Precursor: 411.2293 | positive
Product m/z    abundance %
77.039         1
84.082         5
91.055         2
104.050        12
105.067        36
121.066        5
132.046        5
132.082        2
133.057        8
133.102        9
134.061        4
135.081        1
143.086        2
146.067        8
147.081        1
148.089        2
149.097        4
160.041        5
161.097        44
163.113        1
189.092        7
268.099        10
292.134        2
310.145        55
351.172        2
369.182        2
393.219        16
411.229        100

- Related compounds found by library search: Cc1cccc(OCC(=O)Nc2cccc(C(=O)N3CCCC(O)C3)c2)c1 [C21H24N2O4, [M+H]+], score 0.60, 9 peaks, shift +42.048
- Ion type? [M+H]+
- Formulas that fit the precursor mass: C22H35O5P (-0.5 ppm), C24H30N2O4 (+3.6 ppm), C17H35FN4O2S2 (+8.5 ppm), C20H39ClO4S (-9.1 ppm); 79 CHNOPSFCl formulas within 10 ppm
- Formula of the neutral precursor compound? C24H30N2O4
- Determine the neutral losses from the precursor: H2O (water) to 393.219
- Which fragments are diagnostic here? 84.082 = tetrahydropyridinium (piperidine type)
- How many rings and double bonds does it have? 11
- Predicted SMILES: Cc1ccc(C(C)C)c(OCC(=O)Nc2cccc(C(=O)N3CCCC(O)C3)c2)c1
- Known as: N-[3-(3-hydroxypiperidine-1-carbonyl)phenyl]-2-[5-methyl-2-(propan-2-yl)phenoxy]acetamide
- Which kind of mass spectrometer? Bruker timsTOF Pro 2
- Which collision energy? stepped 20/40/60 eV
- Collision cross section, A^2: 211.7
